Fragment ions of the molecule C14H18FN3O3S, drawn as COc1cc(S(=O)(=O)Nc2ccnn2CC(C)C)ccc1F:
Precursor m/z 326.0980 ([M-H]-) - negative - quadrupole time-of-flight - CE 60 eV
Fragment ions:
82.041	9 "C3H4N3-"
89.003	20 "C6HO-"
90.011	18
94.041	10 "C4H4N3-"
110.017	100
125.041	5 "C7H6FO-"
136.020	3
149.027	5
175.030	2
202.042	3
Collision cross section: 171.1
